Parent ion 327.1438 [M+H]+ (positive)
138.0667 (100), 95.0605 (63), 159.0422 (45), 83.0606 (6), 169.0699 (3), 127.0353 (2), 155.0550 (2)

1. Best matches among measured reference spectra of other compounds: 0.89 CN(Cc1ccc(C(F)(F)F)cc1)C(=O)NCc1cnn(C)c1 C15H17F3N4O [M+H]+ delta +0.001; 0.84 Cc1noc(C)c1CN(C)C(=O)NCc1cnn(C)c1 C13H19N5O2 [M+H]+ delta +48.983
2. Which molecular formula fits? C15H17F3N4O
3. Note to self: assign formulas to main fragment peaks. 159.0422 C8H6F3+, 138.0667 C6H8N3O+, 95.0605 C5H7N2+, 83.0606 C4H7N2+
4. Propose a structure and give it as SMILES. CN(Cc1ccc(C(F)(F)F)cc1)C(=O)NCc1ccnn1C
5. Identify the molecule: 1-methyl-3-[(1-methyl-1H-pyrazol-5-yl)methyl]-1-{[4-(trifluoromethyl)phenyl]methyl}urea
6. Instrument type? Bruker timsTOF Pro 2
7. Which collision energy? 40 eV
8. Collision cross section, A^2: 172.8
